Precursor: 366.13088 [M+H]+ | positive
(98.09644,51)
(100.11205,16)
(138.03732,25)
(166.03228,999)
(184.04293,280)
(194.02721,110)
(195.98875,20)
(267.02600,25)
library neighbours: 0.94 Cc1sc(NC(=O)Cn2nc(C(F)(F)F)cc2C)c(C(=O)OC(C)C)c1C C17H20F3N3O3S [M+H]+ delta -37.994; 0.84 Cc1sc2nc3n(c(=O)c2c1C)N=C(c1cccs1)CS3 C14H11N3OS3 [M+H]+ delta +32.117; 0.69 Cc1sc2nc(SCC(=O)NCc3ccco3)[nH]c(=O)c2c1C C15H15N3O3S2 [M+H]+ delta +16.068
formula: C17H23N3O2S2
fragments: 98.09644 C6H12N+
rdbe: 8
groups: amide, thioether, thiophene, pyrimidine
smiles: Cc1sc2nc(SCC(=O)N3CCCCCC3)n(C)c(=O)c2c1C
instrument: Orbitrap ID-X
collision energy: 60% (normalized)
